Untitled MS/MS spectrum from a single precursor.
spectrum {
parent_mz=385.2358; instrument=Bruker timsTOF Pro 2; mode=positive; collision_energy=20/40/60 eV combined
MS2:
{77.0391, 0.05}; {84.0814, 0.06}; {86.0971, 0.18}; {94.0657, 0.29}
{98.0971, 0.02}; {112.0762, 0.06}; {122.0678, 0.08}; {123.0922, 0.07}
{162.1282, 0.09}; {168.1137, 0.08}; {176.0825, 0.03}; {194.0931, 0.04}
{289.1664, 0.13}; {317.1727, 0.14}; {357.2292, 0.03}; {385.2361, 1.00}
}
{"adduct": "[M+H]+", "precursor_ion": "C20H29N6O2+", "fragments": "317.1727 C15H21N6O2+; 94.0657 C6H8N+; 86.0971 C5H12N+", "diagnostic_ions": "84.0814 = tetrahydropyridinium (piperidine type)", "formula": "C20H28N6O2", "smiles": "n1nc2c(n1C1CCCC1)CC(c1nc(CC(=O)N3CCCCC3)no1)CC2"}
